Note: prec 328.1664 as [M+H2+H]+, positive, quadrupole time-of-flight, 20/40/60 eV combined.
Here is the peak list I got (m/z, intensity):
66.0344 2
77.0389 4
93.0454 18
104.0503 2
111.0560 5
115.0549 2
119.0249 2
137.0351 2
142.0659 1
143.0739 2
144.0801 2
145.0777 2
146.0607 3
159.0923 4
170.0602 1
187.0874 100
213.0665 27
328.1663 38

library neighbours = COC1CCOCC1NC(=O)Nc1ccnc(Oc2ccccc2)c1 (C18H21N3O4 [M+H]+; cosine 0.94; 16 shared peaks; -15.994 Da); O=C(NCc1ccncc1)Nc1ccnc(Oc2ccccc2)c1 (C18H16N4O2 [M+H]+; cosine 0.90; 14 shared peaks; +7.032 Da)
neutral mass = 325.1426
formula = C18H19N3O3
diagnostic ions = 77.0389 = phenyl
groups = amide; benzene ring; pyridine
smiles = Cn1cc(C(=O)N2CCCN(C(C)=O)c3ccccc32)ccc1=O
